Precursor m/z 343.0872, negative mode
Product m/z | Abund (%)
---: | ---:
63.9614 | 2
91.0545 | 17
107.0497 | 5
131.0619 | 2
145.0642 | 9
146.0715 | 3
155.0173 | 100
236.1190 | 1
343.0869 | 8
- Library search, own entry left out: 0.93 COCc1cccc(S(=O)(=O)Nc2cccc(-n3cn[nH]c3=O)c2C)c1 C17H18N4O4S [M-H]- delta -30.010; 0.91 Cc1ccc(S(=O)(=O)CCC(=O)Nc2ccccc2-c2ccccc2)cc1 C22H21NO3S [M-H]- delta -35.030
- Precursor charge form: [M-H]-
- Exact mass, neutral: 344.0943
- Which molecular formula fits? C16H16N4O3S
- Which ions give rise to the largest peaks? 155.0173 C7H7O2S-, 91.0545 C7H7-
- What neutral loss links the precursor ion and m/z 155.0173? C9H8N4O
- Which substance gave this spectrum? 4-methyl-N-[2-methyl-3-(5-oxo-4,5-dihydro-1H-1,2,4-triazol-4-yl)phenyl]benzene-1-sulfonamide
- Any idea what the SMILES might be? c1cc(NS(=O)(=O)c2ccc(C)cc2)c(C)c(-n2cn[nH]c2=O)c1
- Which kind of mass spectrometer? Bruker timsTOF Pro 2
- CE: 40 eV
- CCS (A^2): 181.9
